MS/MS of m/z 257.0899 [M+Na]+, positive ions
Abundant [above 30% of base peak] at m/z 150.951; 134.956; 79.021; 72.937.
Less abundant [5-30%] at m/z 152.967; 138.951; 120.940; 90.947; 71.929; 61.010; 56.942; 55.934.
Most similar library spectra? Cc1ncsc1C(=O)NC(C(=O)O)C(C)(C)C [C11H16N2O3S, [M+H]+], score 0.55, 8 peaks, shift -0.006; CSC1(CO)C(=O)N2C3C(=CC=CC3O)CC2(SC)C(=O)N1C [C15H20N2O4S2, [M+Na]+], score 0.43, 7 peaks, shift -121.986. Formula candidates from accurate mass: C12H14N2O3 (+1.0 ppm), C10H16F2N2S (+1.9 ppm), C9H15FN2O4 (-3.9 ppm), C7H15ClN6O (+4.7 ppm). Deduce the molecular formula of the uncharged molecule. C12H14N2O3. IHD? 7. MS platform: Orbitrap ID-X. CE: NCE 60.
